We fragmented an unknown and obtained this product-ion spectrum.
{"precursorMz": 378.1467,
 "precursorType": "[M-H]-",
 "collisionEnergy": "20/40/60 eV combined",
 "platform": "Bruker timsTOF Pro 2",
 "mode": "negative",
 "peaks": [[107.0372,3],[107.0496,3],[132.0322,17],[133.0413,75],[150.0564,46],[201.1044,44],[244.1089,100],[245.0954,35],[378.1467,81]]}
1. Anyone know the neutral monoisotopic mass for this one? 379.1532
2. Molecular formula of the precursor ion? C21H20N3O4-
3. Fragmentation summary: 244.1089 C13H14N3O2-, 150.0564 C8H8NO2-, 133.0413 C7H5N2O-
4. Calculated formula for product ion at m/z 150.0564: C8H8NO2-
5. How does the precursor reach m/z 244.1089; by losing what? C8H6O2
6. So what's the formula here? C21H21N3O4
7. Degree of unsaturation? 13
8. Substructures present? ester; amide; benzene ring; piperidine
9. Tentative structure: NC(=O)C(OC(=O)C1CCN(c2nc3ccccc3o2)CC1)c1ccccc1
